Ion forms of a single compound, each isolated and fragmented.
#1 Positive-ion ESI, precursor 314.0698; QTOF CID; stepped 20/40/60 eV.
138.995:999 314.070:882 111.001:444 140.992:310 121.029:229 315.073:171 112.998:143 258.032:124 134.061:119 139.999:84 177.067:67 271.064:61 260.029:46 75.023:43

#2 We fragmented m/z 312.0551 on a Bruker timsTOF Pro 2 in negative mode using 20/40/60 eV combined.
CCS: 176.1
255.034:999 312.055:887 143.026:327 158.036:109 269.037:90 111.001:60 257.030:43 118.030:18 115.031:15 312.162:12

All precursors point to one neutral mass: 313.0625 from 314.0698 as [M+H]+; 313.0624 from 312.0551 as [M-H]-.
Formula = C16H12ClN3O2
Fragments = from the [M+H]+ precursor, 138.995 C7H4ClO+, 111.001 C6H4Cl+, 75.023 C6H3+
Smiles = Cc1nnc(-c2ccc(NC(=O)c3ccc(Cl)cc3)cc2)o1
Name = 4-chloro-N-[4-(5-methyl-1,3,4-oxadiazol-2-yl)phenyl]benzamide
